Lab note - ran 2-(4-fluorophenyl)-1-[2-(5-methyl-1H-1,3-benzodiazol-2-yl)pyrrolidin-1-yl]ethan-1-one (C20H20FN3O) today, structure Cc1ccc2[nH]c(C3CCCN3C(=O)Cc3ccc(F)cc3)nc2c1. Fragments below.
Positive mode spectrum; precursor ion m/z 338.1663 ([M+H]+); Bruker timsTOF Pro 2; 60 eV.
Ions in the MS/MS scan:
**strong [> 30 %]** 133.076 [C8H9N2+] 170.084 [C11H10N2+] 185.107 [C12H13N2+]
**medium [5–30 %]** 70.066 [C4H8N+] 106.065 [C7H8N+] 109.045 [C7H6F+] 145.076 [C9H9N2+] 146.084 [C9H10N2+] 155.061 [C10H7N2+] 169.076 [C11H9N2+] 183.092 [C12H11N2+]
**weak [≤ 5 %]** 77.039 [C6H5+] 79.055 118.056 131.061 168.071 173.108 [C11H13N2+]
Ion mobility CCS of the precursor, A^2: 182.9
